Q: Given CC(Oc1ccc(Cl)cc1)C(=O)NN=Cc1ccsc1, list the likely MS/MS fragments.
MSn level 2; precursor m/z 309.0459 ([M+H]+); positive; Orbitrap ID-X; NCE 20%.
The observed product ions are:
# High [over 30%]
153.0479 [C7H9N2S+]
# Mid [5 to 30%]
110.0058 [C5H4NS+],127.0322 [C5H7N2S+],155.0257 [C8H8ClO+],181.0429 [C8H9N2OS+],182.0509 [C8H10N2OS+],309.0459 [C14H14ClN2O2S+]
# Low [up to 5%]
163.0324 [C8H7N2S+],291.0352 [C14H12ClN2OS+]
